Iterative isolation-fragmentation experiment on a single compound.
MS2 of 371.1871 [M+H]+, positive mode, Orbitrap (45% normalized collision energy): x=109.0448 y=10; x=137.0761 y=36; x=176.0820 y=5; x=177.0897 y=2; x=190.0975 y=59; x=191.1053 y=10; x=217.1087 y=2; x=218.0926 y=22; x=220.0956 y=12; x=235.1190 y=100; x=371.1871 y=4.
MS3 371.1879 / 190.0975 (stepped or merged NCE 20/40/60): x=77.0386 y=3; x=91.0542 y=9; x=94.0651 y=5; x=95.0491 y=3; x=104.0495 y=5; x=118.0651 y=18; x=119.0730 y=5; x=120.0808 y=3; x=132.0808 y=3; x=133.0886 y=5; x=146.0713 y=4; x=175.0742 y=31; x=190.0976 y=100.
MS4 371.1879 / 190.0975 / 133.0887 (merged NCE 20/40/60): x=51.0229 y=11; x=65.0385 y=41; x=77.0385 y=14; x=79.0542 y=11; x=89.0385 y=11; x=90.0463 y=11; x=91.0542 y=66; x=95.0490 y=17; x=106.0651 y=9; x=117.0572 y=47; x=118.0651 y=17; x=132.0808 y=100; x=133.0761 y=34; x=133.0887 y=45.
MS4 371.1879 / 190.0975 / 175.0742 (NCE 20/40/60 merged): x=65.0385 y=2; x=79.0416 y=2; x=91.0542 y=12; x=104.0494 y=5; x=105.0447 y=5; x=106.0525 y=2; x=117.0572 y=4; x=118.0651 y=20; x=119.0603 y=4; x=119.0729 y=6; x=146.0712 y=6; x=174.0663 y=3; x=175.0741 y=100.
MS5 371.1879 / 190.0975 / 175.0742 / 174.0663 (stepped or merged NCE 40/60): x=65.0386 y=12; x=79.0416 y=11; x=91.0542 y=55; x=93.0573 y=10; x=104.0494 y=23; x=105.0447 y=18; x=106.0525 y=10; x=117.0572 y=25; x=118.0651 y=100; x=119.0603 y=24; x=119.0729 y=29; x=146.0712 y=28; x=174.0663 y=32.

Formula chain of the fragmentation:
C20H24FN4O2+, minus C10H12FNO gives C10H12N3O+, minus CHN2O gives C9H11N+
C20H24FN4O2+, minus C10H12FNO gives C10H12N3O+, minus CH3 gives C9H9N3O+, minus H gives C9H8N3O+
formula	C20H23FN4O2
smiles	c1cc(F)ccc1C(C)(C)NC(=O)Cc1c(C)nc2c(c1C)c(=O)[nH]n2C
